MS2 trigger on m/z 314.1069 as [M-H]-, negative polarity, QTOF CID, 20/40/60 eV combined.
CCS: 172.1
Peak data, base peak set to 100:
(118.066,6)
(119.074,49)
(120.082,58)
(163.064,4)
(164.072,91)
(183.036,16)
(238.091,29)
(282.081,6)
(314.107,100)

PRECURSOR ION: C14H20NO5S-
FRAGMENTS: 282.081 C13H16NO4S-, 238.091 C12H16NO2S-, 183.036 C8H9NO2S-, 164.072 C9H10NO2-, 163.064 C9H9NO2-, 120.082 C8H10N-, 118.066 C8H8N-
FORMULA: C14H21NO5S
SMILES: COC(C)(C)CS(=O)(=O)Nc1cc(C)c(C)cc1C(=O)O
NAME: 2-(2-methoxy-2-methylpropanesulfonamido)-4,5-dimethylbenzoic acid
